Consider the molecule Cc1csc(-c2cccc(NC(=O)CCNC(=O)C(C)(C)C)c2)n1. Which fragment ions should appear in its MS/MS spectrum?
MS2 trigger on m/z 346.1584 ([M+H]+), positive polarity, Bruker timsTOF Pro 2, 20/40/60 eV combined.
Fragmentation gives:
[72.045   5, 85.065   6, 102.092   2, 114.092   12, 119.061   5, 156.103   65, 174.038   5, 191.064   100, 193.061   6, 227.063   2, 245.074   8, 346.159   22]
